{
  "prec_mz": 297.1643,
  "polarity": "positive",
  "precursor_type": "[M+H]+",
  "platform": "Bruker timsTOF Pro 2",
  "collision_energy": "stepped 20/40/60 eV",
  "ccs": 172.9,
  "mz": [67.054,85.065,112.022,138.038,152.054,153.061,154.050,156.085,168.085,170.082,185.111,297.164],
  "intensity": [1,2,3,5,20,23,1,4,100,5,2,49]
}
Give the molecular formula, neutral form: C15H24N2O2S. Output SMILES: CC(C)(C)c1csc(CCNC(=O)C2CCOCC2)n1.
